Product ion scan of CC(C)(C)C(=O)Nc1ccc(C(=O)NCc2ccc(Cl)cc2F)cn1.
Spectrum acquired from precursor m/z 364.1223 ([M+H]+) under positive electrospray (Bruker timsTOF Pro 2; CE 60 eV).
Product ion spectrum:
peak_mz:78.0342 | y:12
peak_mz:93.0453 | y:10
peak_mz:94.0529 | y:17
peak_mz:105.0445 | y:5
peak_mz:106.0291 | y:8
peak_mz:107.0304 | y:4
peak_mz:120.0565 | y:6
peak_mz:121.0400 | y:7
peak_mz:123.0562 | y:15
peak_mz:133.0406 | y:4
peak_mz:138.0662 | y:4
peak_mz:143.0065 | y:100
peak_mz:280.0647 | y:6
CCS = 198.2
